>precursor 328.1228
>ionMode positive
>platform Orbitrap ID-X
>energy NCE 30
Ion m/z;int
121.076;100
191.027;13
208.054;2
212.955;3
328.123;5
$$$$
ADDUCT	[M+H]+
FORMULA	C16H17N5OS
SMILES	Cc1nc(-n2cccc2)sc1C(=O)NC1CCn2nccc2C1
